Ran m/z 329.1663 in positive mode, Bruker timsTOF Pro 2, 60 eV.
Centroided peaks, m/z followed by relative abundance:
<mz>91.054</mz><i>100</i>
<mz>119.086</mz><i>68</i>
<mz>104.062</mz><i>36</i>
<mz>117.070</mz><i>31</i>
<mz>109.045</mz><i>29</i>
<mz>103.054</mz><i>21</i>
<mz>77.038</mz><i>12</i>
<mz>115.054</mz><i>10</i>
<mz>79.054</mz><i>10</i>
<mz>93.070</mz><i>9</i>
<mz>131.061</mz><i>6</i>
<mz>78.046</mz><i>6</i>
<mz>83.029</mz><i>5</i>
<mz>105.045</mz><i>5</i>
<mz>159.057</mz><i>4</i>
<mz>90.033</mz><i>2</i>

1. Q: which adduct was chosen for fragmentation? [M+H]+
2. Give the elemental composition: C19H21FN2O2
3. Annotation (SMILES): c1cc(CNC(=O)CNC(=O)Cc2cccc(F)c2)ccc1CC
